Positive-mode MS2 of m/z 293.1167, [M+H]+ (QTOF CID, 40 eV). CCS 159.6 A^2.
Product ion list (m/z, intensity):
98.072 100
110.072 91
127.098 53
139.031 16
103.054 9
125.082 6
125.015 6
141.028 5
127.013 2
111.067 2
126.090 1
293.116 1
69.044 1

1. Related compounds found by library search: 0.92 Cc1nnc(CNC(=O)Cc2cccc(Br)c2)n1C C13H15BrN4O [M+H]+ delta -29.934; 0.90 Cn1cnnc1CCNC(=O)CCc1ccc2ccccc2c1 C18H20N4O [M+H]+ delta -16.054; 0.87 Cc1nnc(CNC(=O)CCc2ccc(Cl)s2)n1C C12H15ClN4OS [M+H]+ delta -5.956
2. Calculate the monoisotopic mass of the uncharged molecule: 292.1091
3. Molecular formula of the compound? C14H17ClN4O
4. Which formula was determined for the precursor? C14H18ClN4O+
5. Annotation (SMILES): Cc1nnc(CNC(=O)CCc2cccc(Cl)c2)n1C
